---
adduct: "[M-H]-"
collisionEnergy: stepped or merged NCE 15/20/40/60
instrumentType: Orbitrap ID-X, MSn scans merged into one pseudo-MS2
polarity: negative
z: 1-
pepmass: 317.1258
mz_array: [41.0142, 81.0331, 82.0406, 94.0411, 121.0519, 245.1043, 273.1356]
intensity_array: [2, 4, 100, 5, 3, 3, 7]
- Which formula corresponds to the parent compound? C15H18N4O4
- In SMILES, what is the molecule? n1cnc2n1CCN(C(C(=O)O)c1cc(OC)cc(OC)c1)C2
- Title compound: 2-(3,5-dimethoxyphenyl)-2-{5H,6H,7H,8H-[1,2,4]triazolo[1,5-a]pyrazin-7-yl}acetic acid
